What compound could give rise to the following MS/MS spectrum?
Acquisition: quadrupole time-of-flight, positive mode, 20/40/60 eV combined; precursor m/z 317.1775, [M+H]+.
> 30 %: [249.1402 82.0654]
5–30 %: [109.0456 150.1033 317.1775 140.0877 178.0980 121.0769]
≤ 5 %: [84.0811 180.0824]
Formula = C17H21FN4O
Smiles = CN(Cc1ccccc1F)C(=O)CN1CCCC1c1ncc[nH]1
